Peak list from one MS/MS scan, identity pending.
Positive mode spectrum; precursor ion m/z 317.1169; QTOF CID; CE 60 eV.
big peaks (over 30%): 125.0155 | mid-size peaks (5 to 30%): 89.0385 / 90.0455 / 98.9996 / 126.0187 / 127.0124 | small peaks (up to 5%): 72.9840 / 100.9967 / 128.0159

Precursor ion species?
[M+H]+
State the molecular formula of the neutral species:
C16H17ClN4O
Which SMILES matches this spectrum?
C1C(C(=O)Nc2ncn(Cc3ccc(Cl)cc3)n2)C1C1CC1
What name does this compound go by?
N-{1-[(4-chlorophenyl)methyl]-1H-1,2,4-triazol-3-yl}-[1,1'-bi(cyclopropane)]-2-carboxamide
